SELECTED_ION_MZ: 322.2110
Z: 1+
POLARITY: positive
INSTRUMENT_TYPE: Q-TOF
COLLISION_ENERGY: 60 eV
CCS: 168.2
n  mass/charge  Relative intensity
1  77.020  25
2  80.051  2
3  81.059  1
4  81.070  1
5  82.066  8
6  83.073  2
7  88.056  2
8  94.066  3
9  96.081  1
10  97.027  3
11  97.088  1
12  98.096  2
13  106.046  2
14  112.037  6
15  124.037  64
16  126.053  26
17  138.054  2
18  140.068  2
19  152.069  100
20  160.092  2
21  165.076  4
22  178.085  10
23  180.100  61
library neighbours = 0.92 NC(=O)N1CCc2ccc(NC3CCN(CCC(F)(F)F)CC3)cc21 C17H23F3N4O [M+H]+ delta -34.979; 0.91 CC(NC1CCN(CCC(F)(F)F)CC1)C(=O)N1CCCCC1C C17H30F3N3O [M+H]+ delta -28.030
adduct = [M+H]+
candidate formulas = C12H28ClN7O (-2.1 ppm), C15H26F3N3O (+2.9 ppm), C13H23N9O (+3.6 ppm); 16 CHNOPSFCl formulas within 10 ppm
formula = C15H26F3N3O
groups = amide, secondary amine, tertiary amine, piperidine, trifluoromethyl
smiles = NC(=O)C1CCCCC1NC1CCN(CCC(F)(F)F)CC1
